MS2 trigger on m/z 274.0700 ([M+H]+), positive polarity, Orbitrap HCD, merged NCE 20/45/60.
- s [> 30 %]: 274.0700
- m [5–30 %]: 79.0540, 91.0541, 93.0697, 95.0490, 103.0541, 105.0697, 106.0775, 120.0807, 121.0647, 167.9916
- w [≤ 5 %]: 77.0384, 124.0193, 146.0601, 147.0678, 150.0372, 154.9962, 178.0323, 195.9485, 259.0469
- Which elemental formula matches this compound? C15H12FNOS
- Give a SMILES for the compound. Cc1ccc(C)c(-n2sc3cc(F)ccc3c2=O)c1
